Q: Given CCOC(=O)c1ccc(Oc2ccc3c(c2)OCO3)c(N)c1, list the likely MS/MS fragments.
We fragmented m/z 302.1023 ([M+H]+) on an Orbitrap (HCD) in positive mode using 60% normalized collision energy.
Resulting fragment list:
n, m/z (Th), I(rel), ion
1, 53.038, 0.075, 
2, 80.049, 0.113, C5H6N+
3, 81.033, 0.151, C5H5O+
4, 96.044, 0.317, 
5, 107.012, 0.156, C6H3O2+
6, 108.044, 0.181, C6H6NO+
7, 124.039, 1.000, C6H6NO2+
8, 152.034, 0.407, C7H6NO3+
9, 152.071, 0.107, C8H10NO2+
10, 180.066, 0.105, C9H10NO3+
